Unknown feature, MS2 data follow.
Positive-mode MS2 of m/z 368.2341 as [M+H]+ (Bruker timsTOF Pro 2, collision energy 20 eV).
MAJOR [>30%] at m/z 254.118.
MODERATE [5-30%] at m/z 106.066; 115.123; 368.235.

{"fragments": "254.118 C16H16NO2+; 115.123 C6H15N2+; 106.066 C7H8N+", "formula": "C22H29N3O2", "smiles": "CCN1CCN(Cc2ccc(NC(=O)CCOc3ccccc3)cc2)CC1", "name": "N-{4-[(4-ethylpiperazin-1-yl)methyl]phenyl}-3-phenoxypropanamide"}
